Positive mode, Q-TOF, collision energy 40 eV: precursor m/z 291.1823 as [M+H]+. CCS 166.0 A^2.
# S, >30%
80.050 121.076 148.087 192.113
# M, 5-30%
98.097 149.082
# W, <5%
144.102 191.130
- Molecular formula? C15H22N4O2
- In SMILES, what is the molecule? Cc1nc(C)c(C(=O)N2CCNC(=O)C2C(C)C)nc1C
